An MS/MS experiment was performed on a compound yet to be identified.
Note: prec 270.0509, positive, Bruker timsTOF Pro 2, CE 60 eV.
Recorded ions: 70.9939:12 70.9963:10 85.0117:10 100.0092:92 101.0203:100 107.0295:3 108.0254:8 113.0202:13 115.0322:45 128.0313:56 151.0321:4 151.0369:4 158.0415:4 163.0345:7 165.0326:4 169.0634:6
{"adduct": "[M+H]+", "neutral_mass": "269.0434", "precursor_ion": "C11H10F2N3OS+", "fragments": "128.0313 C6H4F2N+, 115.0322 C4H7N2S+, 100.0092 C3H4N2S+", "formula": "C11H9F2N3OS", "rdbe": "8", "groups": "amide; benzene ring; aryl fluoride", "smiles": "CCc1nnsc1C(=O)Nc1ccc(F)c(F)c1"}
